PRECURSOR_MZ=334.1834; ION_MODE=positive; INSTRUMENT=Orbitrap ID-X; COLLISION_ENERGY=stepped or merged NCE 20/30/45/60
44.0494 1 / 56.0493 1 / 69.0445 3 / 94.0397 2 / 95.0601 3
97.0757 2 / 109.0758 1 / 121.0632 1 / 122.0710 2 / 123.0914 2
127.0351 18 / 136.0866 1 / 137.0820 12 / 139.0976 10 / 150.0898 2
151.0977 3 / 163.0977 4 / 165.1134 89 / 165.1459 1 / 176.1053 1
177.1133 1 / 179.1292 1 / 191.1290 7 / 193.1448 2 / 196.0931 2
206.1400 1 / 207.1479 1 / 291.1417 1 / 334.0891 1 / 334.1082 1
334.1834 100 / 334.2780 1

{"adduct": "[M+H]+", "formula": "C17H21F2N5", "smiles": "CCNc1ccnc(N2CCN(Cc3ccc(F)c(F)c3)CC2)n1"}
